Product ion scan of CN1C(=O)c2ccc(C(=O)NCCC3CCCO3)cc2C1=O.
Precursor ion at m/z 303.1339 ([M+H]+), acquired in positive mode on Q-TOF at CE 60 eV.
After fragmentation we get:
Large, > 30 % | 103.018 [C7H3O+]
Medium, 5–30 % | 74.016 [C6H2+], 75.023 [C6H3+], 79.054 [C6H7+], 160.041 [C9H6NO2+], 188.035 [C10H6NO3+]
Small, ≤ 5 % | 77.039 [C6H5+], 81.070 [C6H9+]
CCS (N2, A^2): 174.4
